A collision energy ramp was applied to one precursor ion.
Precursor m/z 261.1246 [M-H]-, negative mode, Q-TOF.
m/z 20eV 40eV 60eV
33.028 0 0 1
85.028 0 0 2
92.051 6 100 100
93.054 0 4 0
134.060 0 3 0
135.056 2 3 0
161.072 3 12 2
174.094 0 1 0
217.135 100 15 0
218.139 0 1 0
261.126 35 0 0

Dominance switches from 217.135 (C13H17N2O-) to 92.051 (C6H6N-) across the collision energy range.
1. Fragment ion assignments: 217.135 C13H17N2O-; 161.072 C9H9N2O-; 92.051 C6H6N-
2. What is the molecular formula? C14H18N2O3
3. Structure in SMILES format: OC(=O)C1CCC(C)N(C(=O)c2cncc(C)c2)C1
